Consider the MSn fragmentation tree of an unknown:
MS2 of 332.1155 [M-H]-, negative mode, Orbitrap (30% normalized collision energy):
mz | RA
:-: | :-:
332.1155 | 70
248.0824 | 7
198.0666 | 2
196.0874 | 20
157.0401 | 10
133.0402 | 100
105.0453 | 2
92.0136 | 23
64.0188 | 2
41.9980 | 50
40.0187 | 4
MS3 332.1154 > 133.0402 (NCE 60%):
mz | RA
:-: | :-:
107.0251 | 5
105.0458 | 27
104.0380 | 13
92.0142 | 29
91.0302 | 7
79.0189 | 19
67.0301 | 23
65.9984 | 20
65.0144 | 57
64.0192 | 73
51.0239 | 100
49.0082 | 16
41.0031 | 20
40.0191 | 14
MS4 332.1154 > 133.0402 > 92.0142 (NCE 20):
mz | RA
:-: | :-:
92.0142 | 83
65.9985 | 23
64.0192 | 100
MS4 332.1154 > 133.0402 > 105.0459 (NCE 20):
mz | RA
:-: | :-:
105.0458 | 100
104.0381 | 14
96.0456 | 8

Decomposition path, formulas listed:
C18H14N5O2- -(C11H9N3O)-> C7H5N2O- -(C2H3N)-> C5H2NO-
C18H14N5O2- -(C11H9N3O)-> C7H5N2O- -(CO)-> C6H5N2-
Formula	C18H15N5O2
Smiles	Cc1ccn(-c2cccc(NC(=O)c3cc(-c4ccoc4)n[nH]3)c2)n1
